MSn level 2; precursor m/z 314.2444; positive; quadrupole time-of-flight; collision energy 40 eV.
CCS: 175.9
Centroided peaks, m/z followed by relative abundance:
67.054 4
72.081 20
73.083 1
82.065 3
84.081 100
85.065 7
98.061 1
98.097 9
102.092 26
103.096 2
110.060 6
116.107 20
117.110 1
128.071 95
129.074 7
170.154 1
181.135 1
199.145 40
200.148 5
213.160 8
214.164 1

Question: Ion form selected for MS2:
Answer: [M+H]+
Question: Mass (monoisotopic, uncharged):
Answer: 313.2365
Question: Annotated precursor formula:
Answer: C16H32N3O3+
Question: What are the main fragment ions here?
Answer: 199.145 C10H19N2O2+; 128.071 C6H10NO2+; 84.081 C5H10N+
Question: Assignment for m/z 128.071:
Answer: C6H10NO2+
Question: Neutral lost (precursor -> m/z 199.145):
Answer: C6H13NO
Question: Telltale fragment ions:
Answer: 84.081 = tetrahydropyridinium (piperidine type)
Question: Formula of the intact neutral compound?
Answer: C16H31N3O3
Question: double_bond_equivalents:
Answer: 3
Question: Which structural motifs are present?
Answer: alcohol; tertiary amine; urea; piperidine; morpholine
Question: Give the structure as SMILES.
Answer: CC1CN(C(C)(C)CNC(=O)N2CCCC(O)C2)CC(C)O1
